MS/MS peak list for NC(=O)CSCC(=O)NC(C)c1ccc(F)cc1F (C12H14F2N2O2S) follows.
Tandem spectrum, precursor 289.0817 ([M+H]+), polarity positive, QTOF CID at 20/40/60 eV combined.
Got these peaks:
Short (≤ 5 %): 75.0230 [C6H3+]; 95.0306
Medium (5–30 %): 121.0453 [C8H6F+]; 132.0126 [C4H6NO2S+]; 104.0169 [C3H6NOS+]; 149.0383
Tall (> 30 %): 141.0515 [C8H7F2+]; 101.0391 [C8H5+]
Ion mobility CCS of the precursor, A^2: 164.1
